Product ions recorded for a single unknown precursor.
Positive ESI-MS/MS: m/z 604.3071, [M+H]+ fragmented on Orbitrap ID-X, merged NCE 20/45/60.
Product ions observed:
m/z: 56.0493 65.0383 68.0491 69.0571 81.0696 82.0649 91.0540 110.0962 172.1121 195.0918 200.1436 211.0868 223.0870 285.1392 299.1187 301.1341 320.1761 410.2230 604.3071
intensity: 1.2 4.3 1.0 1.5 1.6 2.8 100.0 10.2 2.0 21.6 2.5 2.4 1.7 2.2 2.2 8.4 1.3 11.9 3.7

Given [M+H]+, one obtains M = 604.3071 - 1.0073 = 603.2998 Da.
A 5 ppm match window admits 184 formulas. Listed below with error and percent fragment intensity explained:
C40H37N5O 0.0 ppm, 100%
C32H38F5N5O +0.3 ppm, 93%
C32H39ClFN9 -0.5 ppm, 100%
C29H42FN7O4S -0.8 ppm, 93%
C34H42ClF4N3 -0.9 ppm, 100%
Candidate C40H37N5O preferred (0.0 ppm, RDBE 25); candidates such as C32H39ClFN9 achieve the same coverage only with more heteroatom kinds.
Which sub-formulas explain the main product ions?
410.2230 C27H28N3O+, loss of C13H10N2
301.1341 C20H17N2O+, loss of C20H21N3
195.0918 C13H11N2+, loss of C27H27N3O
110.0962 C7H12N+, loss of C33H26N4O
91.0540 C7H7+, loss of C33H31N5O; benzyl/tropylium
These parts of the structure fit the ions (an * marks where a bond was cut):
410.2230 *C(COc1ccc(-c2nc3ccccc3n2Cc2ccccc2)cc1)C1CCNCC1
301.1341 *Oc1ccc(-c2nc3ccccc3n2Cc2ccccc2)cc1
195.0918 *n1c(-c2ccccc2)nc2ccccc21
110.0962 *CC(*)C1CCNCC1
The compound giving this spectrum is Deltarasin, C40H37N5O, SMILES c1(OCC(C2CCNCC2)n2c(-c3ccccc3)nc3ccccc32)ccc(-c2nc3ccccc3n2Cc2ccccc2)cc1.
Class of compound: Organoheterocyclic compounds > Benzimidazoles > Phenylbenzimidazoles
